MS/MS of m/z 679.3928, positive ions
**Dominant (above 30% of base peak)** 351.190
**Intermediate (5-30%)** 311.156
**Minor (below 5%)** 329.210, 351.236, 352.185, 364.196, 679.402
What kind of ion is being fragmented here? [2M+Na]+
State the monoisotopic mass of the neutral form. 328.2012
Predicted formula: C17H24N6O
Instrument: Bruker timsTOF Pro 2
Collision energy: 20 eV
Collision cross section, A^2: 251.7
